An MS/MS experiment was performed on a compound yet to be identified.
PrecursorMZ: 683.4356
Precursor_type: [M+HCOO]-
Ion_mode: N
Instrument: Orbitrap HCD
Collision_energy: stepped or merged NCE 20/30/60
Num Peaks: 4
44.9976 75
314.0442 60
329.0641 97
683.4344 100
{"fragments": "44.9976 CHO2-", "formula": "C36H62O9", "rdbe": "6", "class": "Lipids and lipid-like molecules > Steroids and steroid derivatives", "name": "Mogroside I E1", "smiles": "CC(CCC(O)C(C)(C)O)C1CCC2(C)C3CC=C4C(CCC(OC5OC(CO)C(O)C(O)C5O)C4(C)C)C3(C)C(O)CC12C"}
